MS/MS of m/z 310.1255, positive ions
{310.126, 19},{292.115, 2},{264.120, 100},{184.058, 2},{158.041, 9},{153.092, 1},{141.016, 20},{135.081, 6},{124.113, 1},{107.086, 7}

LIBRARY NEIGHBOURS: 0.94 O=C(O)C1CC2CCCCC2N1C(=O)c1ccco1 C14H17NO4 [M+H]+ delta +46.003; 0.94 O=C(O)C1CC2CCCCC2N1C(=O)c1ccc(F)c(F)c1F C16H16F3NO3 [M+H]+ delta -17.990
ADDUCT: [M+H]+
CANDIDATE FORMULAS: C8H19ClF3N5O2 (+0.9 ppm), C16H17F2NO3 (+1.9 ppm), C11H21ClFN5S (-2.6 ppm), C14H16F5NO (+9.8 ppm), C11H15F4N5O (-9.9 ppm); 34 CHNOPSFCl formulas within 10 ppm
FORMULA: C16H17F2NO3
NEUTRAL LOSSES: CH2O2 (formic acid (or H2O + CO)) to 264.120
RDBE: 8
SMILES: C1CCC2CC(C(=O)O)N(C(=O)c3cc(F)ccc3F)C2C1
INSTRUMENT: Bruker timsTOF Pro 2
COLLISION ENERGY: 20 eV
CCS: 163.5
